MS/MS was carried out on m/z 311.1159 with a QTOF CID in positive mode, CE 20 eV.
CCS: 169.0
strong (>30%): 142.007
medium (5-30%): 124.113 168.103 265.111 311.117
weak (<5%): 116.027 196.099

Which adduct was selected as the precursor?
[M+H]+
Possible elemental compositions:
C15H19ClN2O3 (+0.7 ppm), C8H16ClFN8O2 (+5.6 ppm), C15H19ClF4 (-8.1 ppm); 44 CHNOPSFCl formulas within 10 ppm
What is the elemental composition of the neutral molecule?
C15H19ClN2O3
Major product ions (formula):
265.111 C14H18ClN2O+; 196.099 C10H14NO3+; 168.103 C9H14NO2+; 142.007 C6H5ClNO+; 124.113 C8H14N+
RDB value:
7
Write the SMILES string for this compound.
Cn1cc(Cl)cc1C(=O)N1C(C(=O)O)CC2CCCCC21
